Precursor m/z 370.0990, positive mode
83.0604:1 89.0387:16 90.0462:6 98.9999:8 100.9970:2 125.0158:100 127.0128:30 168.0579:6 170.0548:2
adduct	[M+H]+
candidate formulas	C16H20ClN3O3S (+0.9 ppm), C13H21ClFN3O4S (-2.2 ppm), C12H22Cl2N5O2P (+7.9 ppm), C12H16N7O5P (-9.0 ppm); 131 CHNOPSFCl formulas within 10 ppm
formula	C16H20ClN3O3S
diagnostic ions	125.0158 = chlorobenzyl
smiles	Cc1noc(C)c1S(=O)(=O)N1CCN(Cc2cccc(Cl)c2)CC1
instrument	Bruker timsTOF Pro 2
collision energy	60 eV
ccs	182.7
